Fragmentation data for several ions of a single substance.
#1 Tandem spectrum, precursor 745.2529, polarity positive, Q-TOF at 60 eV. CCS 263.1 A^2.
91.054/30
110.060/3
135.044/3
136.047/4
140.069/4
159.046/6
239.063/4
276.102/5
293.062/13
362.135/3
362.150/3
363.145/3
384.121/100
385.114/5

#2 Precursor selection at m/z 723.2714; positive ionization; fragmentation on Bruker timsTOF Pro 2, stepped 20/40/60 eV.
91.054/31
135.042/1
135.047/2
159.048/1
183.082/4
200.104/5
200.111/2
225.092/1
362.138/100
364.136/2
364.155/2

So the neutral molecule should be 361.1318 from 745.2529 as [2M+Na]+, 361.1321 from 723.2714 as [2M+H]+.
1. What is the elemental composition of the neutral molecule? C22H19NO4
2. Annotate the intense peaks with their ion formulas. from the [2M+H]+ precursor, 362.138 C22H20NO4+, 183.082 C13H11O+, 91.054 C7H7+
3. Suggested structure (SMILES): O=C(Nc1ccc(OCc2ccccc2)cc1)C1COc2ccccc2O1
